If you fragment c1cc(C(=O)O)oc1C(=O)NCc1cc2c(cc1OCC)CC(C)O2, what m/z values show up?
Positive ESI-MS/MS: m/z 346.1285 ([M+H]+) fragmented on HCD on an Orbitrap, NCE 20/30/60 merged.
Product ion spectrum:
91.0539   0.22 = C7H7+
117.0697   0.05 = C9H9+
119.0490   0.06 = C8H7O+
119.0853   0.06 = C9H11+
121.0646   0.05 = C8H9O+
135.0802   0.05 = C9H11O+
147.0802   0.16 = C10H11O+
148.0880   0.05 = C10H12O+
149.0594   0.04 = C9H9O2+
163.0750   0.06 = C10H11O2+
163.1115   0.11 = C11H15O+
191.1065   1.00 = C12H15O2+
